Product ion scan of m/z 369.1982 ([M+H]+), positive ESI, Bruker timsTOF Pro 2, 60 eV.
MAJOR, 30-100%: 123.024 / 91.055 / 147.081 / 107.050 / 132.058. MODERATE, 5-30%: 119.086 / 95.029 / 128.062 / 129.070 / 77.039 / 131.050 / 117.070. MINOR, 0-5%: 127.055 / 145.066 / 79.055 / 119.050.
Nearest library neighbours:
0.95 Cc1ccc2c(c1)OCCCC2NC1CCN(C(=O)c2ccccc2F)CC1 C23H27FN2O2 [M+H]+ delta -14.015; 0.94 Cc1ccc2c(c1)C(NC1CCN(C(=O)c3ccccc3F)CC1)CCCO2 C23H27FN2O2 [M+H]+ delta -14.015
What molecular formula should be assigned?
C22H25FN2O2
Formula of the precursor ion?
C22H26FN2O2+
What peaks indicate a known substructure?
91.055 = benzyl/tropylium; 77.039 = phenyl
Output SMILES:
O=C(c1ccccc1F)N1CCC(NC2CCCOc3ccccc32)CC1
